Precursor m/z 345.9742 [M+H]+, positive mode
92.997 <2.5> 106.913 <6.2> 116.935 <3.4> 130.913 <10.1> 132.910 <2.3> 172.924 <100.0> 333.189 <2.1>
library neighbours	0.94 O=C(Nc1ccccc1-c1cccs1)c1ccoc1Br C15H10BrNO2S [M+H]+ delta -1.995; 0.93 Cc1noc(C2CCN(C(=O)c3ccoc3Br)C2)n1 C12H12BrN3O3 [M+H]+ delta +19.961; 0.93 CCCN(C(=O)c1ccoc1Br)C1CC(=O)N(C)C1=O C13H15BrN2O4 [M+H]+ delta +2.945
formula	C12H12BrNO4S
fragments	172.924 C5H2BrO2+; 116.935 C3H2Br+
smiles	C#CCN(C(=O)c1ccoc1Br)C1CCS(=O)(=O)C1
name	2-bromo-N-(1,1-dioxo-1lambda6-thiolan-3-yl)-N-(prop-2-yn-1-yl)furan-3-carboxamide
instrument	Bruker timsTOF Pro 2
collision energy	stepped 20/40/60 eV
ccs	161.8
